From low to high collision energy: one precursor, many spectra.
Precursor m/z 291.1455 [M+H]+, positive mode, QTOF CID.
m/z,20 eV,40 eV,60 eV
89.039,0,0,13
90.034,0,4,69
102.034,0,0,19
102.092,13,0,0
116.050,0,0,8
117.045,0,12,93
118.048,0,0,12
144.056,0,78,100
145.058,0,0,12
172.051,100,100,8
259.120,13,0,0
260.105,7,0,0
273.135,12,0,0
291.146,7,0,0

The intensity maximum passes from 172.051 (C9H6N3O+) at low energy to 144.056 (C8H6N3+) at high energy.
1. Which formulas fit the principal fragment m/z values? 273.135 C14H17N4O2+, 259.120 C13H15N4O2+, 172.051 C9H6N3O+, 144.056 C8H6N3+, 102.092 C5H12NO+, 102.034 C7H4N+, 89.039 C7H5+
2. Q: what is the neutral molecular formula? C14H18N4O3
3. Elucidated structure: COCC(O)CN(C)C(=O)c1ccc(-c2ncn[nH]2)cc1
